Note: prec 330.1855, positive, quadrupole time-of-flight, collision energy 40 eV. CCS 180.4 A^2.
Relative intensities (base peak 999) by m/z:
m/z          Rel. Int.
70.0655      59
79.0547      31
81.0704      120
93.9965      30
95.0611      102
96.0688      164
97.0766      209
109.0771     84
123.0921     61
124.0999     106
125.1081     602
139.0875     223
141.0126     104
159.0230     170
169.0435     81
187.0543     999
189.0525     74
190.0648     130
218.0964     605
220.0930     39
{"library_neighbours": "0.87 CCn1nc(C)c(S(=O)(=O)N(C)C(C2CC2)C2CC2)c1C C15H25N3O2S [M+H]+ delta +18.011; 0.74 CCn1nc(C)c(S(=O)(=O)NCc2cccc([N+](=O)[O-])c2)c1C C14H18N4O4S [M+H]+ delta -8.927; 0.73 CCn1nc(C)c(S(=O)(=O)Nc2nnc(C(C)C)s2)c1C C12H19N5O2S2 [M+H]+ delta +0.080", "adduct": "[M+H]+", "formula": "C15H27N3O3S", "smiles": "CCn1nc(C)c(S(=O)(=O)N(C)C2CCC(OC)CC2)c1C"}
